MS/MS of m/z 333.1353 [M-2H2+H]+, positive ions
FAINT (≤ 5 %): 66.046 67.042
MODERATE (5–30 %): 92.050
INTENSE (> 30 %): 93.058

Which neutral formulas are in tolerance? C13H26Cl2N6 (-0.8 ppm), C18H25ClN2O2 (-3.4 ppm), C11H24N6O4S (+4.0 ppm), C11H24F4N4OS (-4.1 ppm), C14H18F2N8 (-8.7 ppm); 44 CHNOPSFCl formulas within 10 ppm. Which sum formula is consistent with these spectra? C18H25ClN2O2. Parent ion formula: C18H22ClN2O2+. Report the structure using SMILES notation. CC1(C)C(NC(=O)Cc2ccc(Cl)cc2)CC1N1CCOCC1. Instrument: Bruker timsTOF Pro 2. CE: 60 eV. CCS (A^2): 175.5.
